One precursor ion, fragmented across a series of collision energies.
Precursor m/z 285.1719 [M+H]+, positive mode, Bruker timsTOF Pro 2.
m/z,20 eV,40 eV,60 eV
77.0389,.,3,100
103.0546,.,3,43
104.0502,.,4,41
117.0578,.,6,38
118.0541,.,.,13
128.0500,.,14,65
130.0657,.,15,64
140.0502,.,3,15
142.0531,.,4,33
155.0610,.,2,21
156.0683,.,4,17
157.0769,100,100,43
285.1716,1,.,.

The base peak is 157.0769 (C10H9N2+) when the collision energy is low and 77.0389 (C6H5+) when it is high.
Formula: C16H20N4O
Smiles: NC(=O)C1CCCCN1Cc1cnn(-c2ccccc2)c1
